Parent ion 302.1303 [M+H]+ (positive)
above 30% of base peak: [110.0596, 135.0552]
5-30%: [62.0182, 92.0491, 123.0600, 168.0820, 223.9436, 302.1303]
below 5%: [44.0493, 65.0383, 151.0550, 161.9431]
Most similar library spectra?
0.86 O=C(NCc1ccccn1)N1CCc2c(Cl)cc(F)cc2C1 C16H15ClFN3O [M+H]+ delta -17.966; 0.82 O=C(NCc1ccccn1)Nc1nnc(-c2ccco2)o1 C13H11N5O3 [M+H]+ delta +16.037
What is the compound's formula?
C16H16FN3O2
Exercise: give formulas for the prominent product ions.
168.0820 C9H11FNO+; 151.0550 C9H8FO+; 135.0552 C7H7N2O+; 123.0600 C8H8F+; 92.0491 C6H6N+; 65.0383 C5H5+; 44.0493 C2H6N+
Functional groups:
urea, benzene ring, pyridine, aryl fluoride
2D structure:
O=C(NCc1ccccn1)N1CCOc2cccc(F)c2C1
Instrument:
Orbitrap ID-X
Energy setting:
NCE 15/20/60 merged
